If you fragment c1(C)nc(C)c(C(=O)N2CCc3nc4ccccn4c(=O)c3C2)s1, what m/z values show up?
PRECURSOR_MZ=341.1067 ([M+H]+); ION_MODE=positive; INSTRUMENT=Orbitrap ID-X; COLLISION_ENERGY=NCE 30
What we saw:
131.060:3[C8H7N2+] 140.016:100[C6H6NOS+] 157.076:4[C10H9N2+] 173.071:84[C10H9N2O+] 184.087:3[C11H10N3+] 185.071:58[C11H9N2O+] 203.081:2 228.077:44[C12H10N3O2+] 341.106:49[C17H17N4O2S+]
